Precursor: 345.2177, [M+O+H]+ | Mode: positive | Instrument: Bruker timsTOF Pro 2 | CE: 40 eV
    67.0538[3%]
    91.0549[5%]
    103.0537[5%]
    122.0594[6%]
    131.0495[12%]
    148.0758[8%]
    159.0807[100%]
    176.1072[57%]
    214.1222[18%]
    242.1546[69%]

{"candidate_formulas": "C12H30ClFN6O (+0.4 ppm), C13H28N8S (-0.8 ppm), C20H28N2O2 (+1.3 ppm), C10H26F2N8O2 (+2.5 ppm); 19 CHNOPSFCl formulas within 10 ppm", "formula": "C20H28N2O2", "fragments": "242.1546 C16H20NO+, 176.1072 C11H14NO+, 159.0807 C11H11O+", "smiles": "O=C(NC1CCCC1N1CCC(O)C1)c1cccc(C2CCC2)c1"}
